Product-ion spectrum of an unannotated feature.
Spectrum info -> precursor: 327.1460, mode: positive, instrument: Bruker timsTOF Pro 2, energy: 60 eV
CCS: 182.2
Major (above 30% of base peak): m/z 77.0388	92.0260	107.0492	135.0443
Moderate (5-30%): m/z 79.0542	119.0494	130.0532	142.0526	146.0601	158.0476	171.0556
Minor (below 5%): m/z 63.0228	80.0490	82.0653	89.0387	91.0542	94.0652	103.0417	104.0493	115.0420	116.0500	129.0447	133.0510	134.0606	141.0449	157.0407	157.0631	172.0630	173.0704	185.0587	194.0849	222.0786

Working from [M+H]+: M = 327.1460 - 1.0073 = 326.1387 Da.
Formula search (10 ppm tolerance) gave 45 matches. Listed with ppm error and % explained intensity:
C10H18N10OS +0.5 ppm, 100%
C17H18N4O3 +2.6 ppm, 100%
C11H19N8O2P +5.7 ppm, 100%
C10H15FN10O2 +7.3 ppm, 100%
C12H16F2N8O -8.6 ppm, 100%
Result: C17H18N4O3 (+2.6 ppm, RDBE 11). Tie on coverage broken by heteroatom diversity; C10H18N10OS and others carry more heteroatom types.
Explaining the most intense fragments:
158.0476 C9H6N2O+, loss of C8H13N2O2
142.0526 C9H6N2+, loss of C8H13N2O3
107.0492 C7H7O+, loss of C10H12N4O2
92.0260 C4H2N3+, loss of C13H17NO3
77.0388 C6H5+, loss of C11H14N4O3; phenyl
Cleavage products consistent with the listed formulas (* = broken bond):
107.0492 *c1ccc(OC)cc1
77.0388 *c1ccc(*)cc1
Pretty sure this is 1-[4-cyano-2-(4-methoxyphenyl)-1,3-oxazol-5-yl]piperidine-4-carboxamide, C17H18N4O3, SMILES COc1ccc(-c2nc(C#N)c(N3CCC(C(N)=O)CC3)o2)cc1.
